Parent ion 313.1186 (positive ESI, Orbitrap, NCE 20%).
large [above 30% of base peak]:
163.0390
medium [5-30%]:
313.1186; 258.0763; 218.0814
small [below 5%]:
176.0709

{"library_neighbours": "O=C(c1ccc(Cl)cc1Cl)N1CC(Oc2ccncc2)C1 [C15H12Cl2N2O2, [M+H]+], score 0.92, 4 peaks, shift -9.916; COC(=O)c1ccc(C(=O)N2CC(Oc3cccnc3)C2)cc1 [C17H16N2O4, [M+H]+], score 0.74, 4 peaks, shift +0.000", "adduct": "[M+H]+", "candidate_formulas": "C9H18ClFN6O3 (+0.1 ppm), C17H16N2O4 (+1.0 ppm), C10H16N8O2S (-1.2 ppm); 23 CHNOPSFCl formulas within 5 ppm", "formula": "C17H16N2O4", "fragments": "218.0814 C12H12NO3+; 163.0390 C9H7O3+", "name": "4-{[1-(2,3-dihydro-1,4-benzodioxine-5-carbonyl)azetidin-3-yl]oxy}pyridine", "smiles": "c1ccc(C(=O)N2CC(Oc3ccncc3)C2)c2c1OCCO2"}
